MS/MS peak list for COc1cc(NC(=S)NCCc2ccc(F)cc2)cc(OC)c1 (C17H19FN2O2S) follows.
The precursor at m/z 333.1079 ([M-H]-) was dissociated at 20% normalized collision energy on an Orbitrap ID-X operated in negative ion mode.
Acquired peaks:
57.9754 (11) 152.0718 (100) 177.0672 (11) 211.0549 (7) 333.1085 (17)
